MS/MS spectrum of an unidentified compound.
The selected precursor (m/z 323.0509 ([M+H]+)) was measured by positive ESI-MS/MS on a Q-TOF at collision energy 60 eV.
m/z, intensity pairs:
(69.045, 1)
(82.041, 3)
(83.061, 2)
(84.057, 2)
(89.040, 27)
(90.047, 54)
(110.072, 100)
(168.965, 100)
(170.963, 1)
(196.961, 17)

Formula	C13H15BrN4O
Groups	amide, benzene ring, aryl bromide
Smiles	Cc1cc(Br)cc(C(=O)NCCc2nncn2C)c1
